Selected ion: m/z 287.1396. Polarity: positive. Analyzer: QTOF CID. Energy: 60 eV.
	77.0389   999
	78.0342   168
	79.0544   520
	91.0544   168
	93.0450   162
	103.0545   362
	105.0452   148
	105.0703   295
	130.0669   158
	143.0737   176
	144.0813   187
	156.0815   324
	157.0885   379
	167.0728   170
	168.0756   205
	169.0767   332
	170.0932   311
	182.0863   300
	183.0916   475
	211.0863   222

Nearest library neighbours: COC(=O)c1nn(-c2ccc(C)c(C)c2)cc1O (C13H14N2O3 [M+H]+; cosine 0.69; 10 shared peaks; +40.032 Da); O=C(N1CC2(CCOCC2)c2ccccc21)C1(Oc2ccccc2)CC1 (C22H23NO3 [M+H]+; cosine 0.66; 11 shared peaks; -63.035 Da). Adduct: [M+H]+. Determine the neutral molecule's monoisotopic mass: 286.1317. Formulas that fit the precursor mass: C10H24Cl2N4O (-1.4 ppm), C16H18N2O3 (+2.0 ppm), C11H19ClN6O (+5.0 ppm), C7H23N6O2PS (-6.1 ppm), C13H22N2O3S (-9.8 ppm); 31 CHNOPSFCl formulas within 10 ppm. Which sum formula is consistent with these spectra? C16H18N2O3. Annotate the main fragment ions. 183.0916 C12H11N2+; 79.0544 C6H7+; 77.0389 C6H5+. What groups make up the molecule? amide, methoxy, benzene ring, pyridine. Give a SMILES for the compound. COCC(=O)Nc1cccnc1Oc1cccc(C)c1C.
